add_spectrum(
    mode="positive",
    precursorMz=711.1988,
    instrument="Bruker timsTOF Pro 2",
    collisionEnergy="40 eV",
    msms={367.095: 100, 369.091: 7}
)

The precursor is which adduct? [2M+Na]+
Molecular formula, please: C14H20N2O6S
